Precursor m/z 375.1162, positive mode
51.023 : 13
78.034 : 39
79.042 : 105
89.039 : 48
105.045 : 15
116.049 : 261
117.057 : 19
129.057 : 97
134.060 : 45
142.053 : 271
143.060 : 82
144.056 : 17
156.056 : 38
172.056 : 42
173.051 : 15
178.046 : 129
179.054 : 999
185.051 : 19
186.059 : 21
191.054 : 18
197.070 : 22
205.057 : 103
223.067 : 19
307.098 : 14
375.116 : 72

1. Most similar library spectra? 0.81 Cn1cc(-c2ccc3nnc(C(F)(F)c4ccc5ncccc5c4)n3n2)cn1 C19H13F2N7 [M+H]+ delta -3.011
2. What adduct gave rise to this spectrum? [M+H]+
3. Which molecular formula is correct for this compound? C20H12F2N6
4. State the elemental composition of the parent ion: C20H13F2N6+
5. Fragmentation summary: 179.054 C10H7F2N+; 178.046 C10H6F2N+; 78.034 C5H4N+
6. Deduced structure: FC(F)(c1ccc2ncccc2c1)c1nnc2ccc(-c3ccncc3)nn12
7. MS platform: Orbitrap ID-X
8. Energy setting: 60% (normalized)
